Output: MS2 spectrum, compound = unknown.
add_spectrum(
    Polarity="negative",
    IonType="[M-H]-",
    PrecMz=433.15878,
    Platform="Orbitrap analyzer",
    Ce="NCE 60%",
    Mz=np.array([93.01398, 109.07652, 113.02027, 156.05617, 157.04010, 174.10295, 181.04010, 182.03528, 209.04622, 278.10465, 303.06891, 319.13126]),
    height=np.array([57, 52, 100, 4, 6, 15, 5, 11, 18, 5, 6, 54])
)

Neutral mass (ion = [M-H]-): 433.15878 + 1.0073 = 434.1661 Da.
5 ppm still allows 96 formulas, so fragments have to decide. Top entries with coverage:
C23H20F2N6O -1.4 ppm, 100%
C18H20F6N6 +1.6 ppm, 98%
C15H22ClF3N10 -2.1 ppm, 100%
Coverage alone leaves C23H20F2N6O and C15H22ClF3N10 tied. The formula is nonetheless C23H20F2N6O (-1.4 ppm, RDBE 16).
Interpretation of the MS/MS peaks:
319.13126 C17H15N6O-, loss of C6H4F2
303.06891 C17H8FN4O-, loss of C6H11FN2
209.04622 C11H5N4O-, loss of C12H14F2N2
156.05617 C9H6N3-, loss of C14H13F2N3O
113.02027 C6H3F2-, loss of C17H16N6O
109.07652 C6H9N2-, loss of C17H10F2N4O
93.01398 C6H2F-, loss of C17H17FN6O
Fragment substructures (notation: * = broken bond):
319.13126 *C(=O)Nc1ccc(Nc2ccc(-n3nc(C)c(C)c3C)nn2)cc1
209.04622 *C(=O)Nc1ccc(Nc2ccc(*)nn2)cc1
113.02027 *c1c(F)cccc1F
109.07652 *n1nc(C)c(C)c1C
Formula C23H20F2N6O - structure Cc1nn(-c2ccc(Nc3ccc(NC(=O)c4c(F)cccc4F)cc3)nn2)c(C)c1C.
